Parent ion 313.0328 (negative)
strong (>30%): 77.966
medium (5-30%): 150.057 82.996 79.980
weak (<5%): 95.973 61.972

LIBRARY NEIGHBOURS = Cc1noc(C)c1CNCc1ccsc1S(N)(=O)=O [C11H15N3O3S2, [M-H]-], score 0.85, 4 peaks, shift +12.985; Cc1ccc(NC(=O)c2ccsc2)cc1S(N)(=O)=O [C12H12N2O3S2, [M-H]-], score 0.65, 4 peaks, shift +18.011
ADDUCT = [M-H]-
FORMULA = C12H14N2O4S2
PRECURSOR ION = C12H13N2O4S2-
GROUPS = amide, sulfonamide, furan, thiophene
SMILES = CCC(NC(=O)c1coc(S(N)(=O)=O)c1)c1cccs1
INSTRUMENT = Bruker timsTOF Pro 2
COLLISION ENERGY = 60 eV
CCS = 179.3
